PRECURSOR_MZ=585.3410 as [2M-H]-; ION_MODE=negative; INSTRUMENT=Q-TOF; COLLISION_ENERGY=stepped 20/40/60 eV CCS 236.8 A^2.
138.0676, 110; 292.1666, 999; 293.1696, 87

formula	C15H23N3O3
smiles	CCn1cc(C(=O)NCC(C(=O)O)C2CCCCC2)cn1
